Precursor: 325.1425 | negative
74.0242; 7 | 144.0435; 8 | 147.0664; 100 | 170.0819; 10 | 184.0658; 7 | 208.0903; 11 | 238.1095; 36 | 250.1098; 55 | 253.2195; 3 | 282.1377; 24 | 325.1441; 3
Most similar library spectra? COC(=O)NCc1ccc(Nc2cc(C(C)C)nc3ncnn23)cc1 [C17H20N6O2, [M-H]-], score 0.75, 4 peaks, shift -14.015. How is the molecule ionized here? [M-H]-. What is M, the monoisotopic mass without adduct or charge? 326.1491. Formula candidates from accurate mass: C13H19FN6O3 (-1.5 ppm), C16H18N6O2 (+2.0 ppm), C21H23FS (-2.1 ppm), C15H31ClOS2 (-2.2 ppm), C11H18F4N6O (+6.0 ppm); 48 CHNOPSFCl formulas within 10 ppm. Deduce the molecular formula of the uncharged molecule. C16H18N6O2. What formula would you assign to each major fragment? 250.1098 C14H12N5-; 238.1095 C13H12N5-; 147.0664 C7H7N4-; 144.0435 C9H6NO-; 74.0242 C2H4NO2-. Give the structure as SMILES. CCc1cc(Nc2ccc(CNC(=O)OC)cc2)n2ncnc2n1. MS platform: Bruker timsTOF Pro 2. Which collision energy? 40 eV. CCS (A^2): 189.0.
